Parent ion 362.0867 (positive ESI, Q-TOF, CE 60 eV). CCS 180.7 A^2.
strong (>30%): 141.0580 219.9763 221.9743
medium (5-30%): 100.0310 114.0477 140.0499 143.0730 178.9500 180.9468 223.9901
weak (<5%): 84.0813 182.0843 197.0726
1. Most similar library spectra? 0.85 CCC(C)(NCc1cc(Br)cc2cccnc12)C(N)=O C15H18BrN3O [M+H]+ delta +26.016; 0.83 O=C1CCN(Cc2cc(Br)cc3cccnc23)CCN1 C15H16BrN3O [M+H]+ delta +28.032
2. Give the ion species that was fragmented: [M+H]+
3. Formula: C17H20BrN3O
4. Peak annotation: 219.9763 C10H7BrN+; 143.0730 C10H9N+; 141.0580 C10H7N+; 140.0499 C10H6N+
5. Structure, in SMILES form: CNC1CCCN(C(=O)c2cc(C)nc3ccc(Br)cc23)C1
